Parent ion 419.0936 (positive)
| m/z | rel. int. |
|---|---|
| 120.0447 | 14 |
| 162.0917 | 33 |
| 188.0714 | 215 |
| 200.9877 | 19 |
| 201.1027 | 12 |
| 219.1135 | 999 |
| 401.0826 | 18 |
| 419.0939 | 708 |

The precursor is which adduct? [M+H]+. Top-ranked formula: C21H20Cl2N2O3. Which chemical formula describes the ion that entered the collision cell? C21H21Cl2N2O3+. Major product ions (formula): 219.1135 C12H15N2O2+, 188.0714 C11H10NO2+, 162.0917 C10H12NO+. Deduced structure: c12c(Cl)cc(Cl)cc1C(N(C)C(=O)c1ccc(NC(=O)C3CC3)cc1)C(O)C2. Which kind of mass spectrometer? Bruker timsTOF Pro 2. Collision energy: 20 eV. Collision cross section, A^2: 206.8.
